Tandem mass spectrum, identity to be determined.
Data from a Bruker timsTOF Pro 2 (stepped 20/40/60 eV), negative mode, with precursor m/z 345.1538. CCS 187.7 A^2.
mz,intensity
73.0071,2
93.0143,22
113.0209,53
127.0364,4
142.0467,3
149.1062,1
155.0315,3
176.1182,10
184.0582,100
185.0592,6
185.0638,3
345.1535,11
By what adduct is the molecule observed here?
[M-H]-
What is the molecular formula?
C18H20F2N4O
Structure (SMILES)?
CCc1ncc2c(n1)CN(CC(=O)NCc1cc(F)cc(F)c1)CC2
